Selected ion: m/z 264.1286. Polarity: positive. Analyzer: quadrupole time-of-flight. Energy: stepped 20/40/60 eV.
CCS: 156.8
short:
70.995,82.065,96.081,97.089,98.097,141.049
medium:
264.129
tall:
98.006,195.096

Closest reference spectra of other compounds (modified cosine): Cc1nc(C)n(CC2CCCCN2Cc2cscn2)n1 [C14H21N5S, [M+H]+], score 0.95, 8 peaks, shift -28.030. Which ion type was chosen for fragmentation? [M+H]+. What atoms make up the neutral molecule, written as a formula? C12H17N5S. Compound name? 1-[(1,3-thiazol-4-yl)methyl]-2-[(1H-1,2,4-triazol-1-yl)methyl]piperidine. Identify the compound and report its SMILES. c1ncn(CC2CCCCN2Cc2cscn2)n1.
